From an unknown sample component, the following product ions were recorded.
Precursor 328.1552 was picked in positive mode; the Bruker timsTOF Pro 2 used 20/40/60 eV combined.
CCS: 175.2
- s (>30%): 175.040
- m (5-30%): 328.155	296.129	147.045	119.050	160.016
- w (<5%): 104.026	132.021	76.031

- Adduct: [M+H]+
- Anyone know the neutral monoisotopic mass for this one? 327.1471
- What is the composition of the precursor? C19H22NO4+
- Give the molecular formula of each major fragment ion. 296.129 C18H18NO3+; 175.040 C10H7O3+; 147.045 C9H7O2+; 119.050 C8H7O+
- Can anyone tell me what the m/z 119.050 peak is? C8H7O+
- Losses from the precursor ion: CH4O (methanol) to 296.129
- Suggest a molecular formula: C19H21NO4
- Hydrogen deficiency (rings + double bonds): 10
- Functional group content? amide, methoxy, benzene ring, pyrrolidine, furan
- Any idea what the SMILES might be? COc1ccc2occ(C(=O)N3CC4CC5CC4C3C5OC)c2c1
